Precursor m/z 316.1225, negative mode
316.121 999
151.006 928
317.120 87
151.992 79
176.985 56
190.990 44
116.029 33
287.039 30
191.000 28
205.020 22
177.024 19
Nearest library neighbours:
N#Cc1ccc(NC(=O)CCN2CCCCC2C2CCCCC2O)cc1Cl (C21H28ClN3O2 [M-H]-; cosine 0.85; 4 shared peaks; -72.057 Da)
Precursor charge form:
[M-H]-
Which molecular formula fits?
C17H20ClN3O
Q: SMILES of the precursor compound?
N#Cc1ccc(NC(=O)CCN2CC3CCCC3C2)cc1Cl
Instrument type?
Bruker timsTOF Pro 2
Collision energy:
40 eV
CCS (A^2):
188.3
